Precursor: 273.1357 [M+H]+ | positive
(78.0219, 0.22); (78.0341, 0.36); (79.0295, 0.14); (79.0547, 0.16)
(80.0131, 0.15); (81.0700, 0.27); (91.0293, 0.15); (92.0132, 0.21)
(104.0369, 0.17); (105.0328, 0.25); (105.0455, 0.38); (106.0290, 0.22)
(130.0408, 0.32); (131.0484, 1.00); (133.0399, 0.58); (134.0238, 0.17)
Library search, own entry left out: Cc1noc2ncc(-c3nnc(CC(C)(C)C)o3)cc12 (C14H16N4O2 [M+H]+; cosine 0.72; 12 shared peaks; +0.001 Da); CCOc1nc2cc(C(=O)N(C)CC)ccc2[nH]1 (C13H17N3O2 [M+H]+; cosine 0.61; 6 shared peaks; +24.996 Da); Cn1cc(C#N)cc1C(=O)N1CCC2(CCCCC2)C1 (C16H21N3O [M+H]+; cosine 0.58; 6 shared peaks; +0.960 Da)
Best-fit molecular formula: C14H16N4O2
What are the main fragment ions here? 133.0399 C7H5N2O+; 106.0290 C6H4NO+; 105.0455 C6H5N2+; 104.0369 C6H4N2+; 91.0293 C5H3N2+; 80.0131 C4H2NO+; 79.0295 C4H3N2+; 78.0219 C4H2N2+
Annotation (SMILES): Cc1noc2ncc(-c3nnc(CCC(C)C)o3)cc12
Instrument: Bruker timsTOF Pro 2
Which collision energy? 60 eV
CCS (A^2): 171.4
